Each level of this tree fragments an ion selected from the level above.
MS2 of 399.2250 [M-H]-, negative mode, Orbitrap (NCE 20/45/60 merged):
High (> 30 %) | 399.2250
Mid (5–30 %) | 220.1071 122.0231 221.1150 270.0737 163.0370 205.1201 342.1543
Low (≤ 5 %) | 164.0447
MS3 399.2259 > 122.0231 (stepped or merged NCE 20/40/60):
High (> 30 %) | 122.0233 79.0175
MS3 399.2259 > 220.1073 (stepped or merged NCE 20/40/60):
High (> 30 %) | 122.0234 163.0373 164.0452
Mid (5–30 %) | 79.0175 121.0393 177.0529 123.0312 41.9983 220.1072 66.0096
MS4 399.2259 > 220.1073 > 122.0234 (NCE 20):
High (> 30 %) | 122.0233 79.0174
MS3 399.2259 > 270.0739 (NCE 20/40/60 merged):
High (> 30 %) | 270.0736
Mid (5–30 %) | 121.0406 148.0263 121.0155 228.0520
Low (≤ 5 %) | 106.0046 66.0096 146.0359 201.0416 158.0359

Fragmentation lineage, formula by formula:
C19H27N8O2- -(C10H15N2O)-> C9H12N6O-
C19H27N8O2- -(C8H19N)-> C11H8N7O2-
1. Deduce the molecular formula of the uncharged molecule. C19H28N8O2
2. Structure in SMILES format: CCCCNc1nc(N)c2[nH]c(=O)n(Cc3ccc(OCCN(C)C)nc3)c2n1
